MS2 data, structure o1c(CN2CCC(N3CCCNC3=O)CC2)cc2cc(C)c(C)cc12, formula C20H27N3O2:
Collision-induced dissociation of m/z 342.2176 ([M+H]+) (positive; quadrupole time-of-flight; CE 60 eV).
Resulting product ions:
30-100%: 159.081 [C11H11O+] | 5-30%: 91.055 [C7H7+],115.054 [C9H7+],116.062 [C9H8+],144.057 | 0-5%: 129.070 [C10H9+],131.086 [C10H11+],158.073
CCS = 188.3
